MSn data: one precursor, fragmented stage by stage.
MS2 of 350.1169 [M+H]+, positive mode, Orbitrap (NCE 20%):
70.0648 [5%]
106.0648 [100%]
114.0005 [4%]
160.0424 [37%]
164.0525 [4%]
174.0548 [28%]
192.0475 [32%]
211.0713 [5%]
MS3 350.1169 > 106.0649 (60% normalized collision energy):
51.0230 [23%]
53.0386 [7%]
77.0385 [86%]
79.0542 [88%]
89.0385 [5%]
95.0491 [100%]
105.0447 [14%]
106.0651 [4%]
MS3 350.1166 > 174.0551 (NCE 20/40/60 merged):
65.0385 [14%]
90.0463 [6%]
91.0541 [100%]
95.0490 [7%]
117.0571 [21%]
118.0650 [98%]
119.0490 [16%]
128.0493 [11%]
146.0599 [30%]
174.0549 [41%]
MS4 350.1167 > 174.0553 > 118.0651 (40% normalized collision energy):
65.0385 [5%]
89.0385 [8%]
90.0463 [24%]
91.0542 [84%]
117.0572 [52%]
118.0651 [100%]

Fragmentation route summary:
C16H20N3O4S+ -(C9H12N2O4S)-> C7H8N+
C16H20N3O4S+ -(C6H12N2O2S)-> C10H8NO2+ -(C2O2)-> C8H8N+
Question: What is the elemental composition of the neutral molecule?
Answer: C16H19N3O4S
Question: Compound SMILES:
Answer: CC1(C)SC2C(NC(=O)C(N)c3ccccc3)C(=O)N2C1C(=O)O
Question: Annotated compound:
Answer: Ampicillin
Question: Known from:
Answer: Streptomyces niveus, Streptomyces koyangensis and others
